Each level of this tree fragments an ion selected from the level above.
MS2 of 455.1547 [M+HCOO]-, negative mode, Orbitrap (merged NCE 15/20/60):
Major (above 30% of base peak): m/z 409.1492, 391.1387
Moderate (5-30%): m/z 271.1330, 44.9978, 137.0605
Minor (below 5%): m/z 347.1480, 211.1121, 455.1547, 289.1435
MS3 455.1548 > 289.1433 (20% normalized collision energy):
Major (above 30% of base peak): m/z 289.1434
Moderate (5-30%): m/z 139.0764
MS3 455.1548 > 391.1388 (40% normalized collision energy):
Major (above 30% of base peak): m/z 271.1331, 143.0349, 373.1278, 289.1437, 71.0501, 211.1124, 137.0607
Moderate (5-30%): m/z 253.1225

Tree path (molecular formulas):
C21H27O11- -(C4H6O7)-> C17H21O4-
C21H27O11- -(CH4O3)-> C20H23O8-
Question: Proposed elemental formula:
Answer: C20H26O9
Question: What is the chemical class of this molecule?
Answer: Terpene lactones
Question: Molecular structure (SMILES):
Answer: CC1=CC(=O)C(O)C2(C)C1CC1OC(=O)C(O)C3(O)C4(C)OCC13C2C(O)C4O
Question: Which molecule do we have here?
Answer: Bruceine D
Question: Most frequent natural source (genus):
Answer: Brucea
